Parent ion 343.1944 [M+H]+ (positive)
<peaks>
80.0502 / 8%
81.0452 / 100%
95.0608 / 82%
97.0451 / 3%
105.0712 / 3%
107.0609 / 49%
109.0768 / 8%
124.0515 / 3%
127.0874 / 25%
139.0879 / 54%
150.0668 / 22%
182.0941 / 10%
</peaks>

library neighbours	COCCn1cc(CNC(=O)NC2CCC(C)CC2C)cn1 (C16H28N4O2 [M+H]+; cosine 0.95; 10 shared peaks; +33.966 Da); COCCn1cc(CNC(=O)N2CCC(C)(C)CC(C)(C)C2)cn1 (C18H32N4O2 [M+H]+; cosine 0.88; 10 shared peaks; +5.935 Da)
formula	C16H24F2N4O2
fragments	182.0941 C8H12N3O2+, 127.0874 C6H11N2O+, 107.0609 C6H7N2+, 95.0608 C5H7N2+, 81.0452 C4H5N2+
smiles	COCCn1cc(CNC(=O)NC2CCC3(CC2)CC3(F)F)cn1
instrument	Bruker timsTOF Pro 2
collision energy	60 eV
ccs	191.8
